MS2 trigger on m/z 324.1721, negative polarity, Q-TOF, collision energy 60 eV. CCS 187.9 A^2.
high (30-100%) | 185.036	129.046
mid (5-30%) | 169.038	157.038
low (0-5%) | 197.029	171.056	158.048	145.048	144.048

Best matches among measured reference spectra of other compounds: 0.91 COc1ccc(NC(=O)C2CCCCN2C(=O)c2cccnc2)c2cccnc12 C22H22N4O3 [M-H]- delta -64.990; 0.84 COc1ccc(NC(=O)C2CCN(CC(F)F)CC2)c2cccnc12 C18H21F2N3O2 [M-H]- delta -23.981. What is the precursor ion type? [M-H]-. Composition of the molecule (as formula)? C19H23N3O2. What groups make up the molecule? amide, methoxy, tertiary amine, benzene ring, pyridine, piperidine. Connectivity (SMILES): COc1ccc(NC(=O)C2CCN(C3CC3)CC2)c2cccnc12. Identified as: 1-cyclopropyl-N-(8-methoxyquinolin-5-yl)piperidine-4-carboxamide.
